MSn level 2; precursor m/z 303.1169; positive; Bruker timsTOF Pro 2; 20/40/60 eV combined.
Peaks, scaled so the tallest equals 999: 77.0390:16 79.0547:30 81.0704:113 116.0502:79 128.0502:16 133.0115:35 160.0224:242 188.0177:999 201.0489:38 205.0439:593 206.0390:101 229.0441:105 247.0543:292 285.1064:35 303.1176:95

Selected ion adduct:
[M+H]+
Which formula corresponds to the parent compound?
C16H18N2O2S
What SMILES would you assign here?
CC1(C)CC(NC(=O)c2csc(-c3ccccc3)n2)CO1
Q: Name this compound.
N-(5,5-dimethyloxolan-3-yl)-2-phenyl-1,3-thiazole-4-carboxamide
